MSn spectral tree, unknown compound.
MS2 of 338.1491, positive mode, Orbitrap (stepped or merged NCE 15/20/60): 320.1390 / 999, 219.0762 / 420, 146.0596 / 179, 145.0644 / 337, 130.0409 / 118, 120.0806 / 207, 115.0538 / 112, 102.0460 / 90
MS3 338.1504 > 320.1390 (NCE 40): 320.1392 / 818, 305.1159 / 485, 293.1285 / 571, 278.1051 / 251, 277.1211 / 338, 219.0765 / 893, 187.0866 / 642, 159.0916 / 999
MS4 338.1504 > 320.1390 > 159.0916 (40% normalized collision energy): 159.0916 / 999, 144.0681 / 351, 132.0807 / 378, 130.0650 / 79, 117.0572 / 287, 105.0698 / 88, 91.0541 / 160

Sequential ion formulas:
C19H20N3O3+ -(H2O)-> C19H18N3O2+ -(C9H7NO2)-> C10H11N2+
Q: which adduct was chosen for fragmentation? [M+H]+. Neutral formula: C19H19N3O3. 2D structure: COc1cccc(-c2cc(C(=O)Nc3cc(CO)ccc3C)[nH]n2)c1.
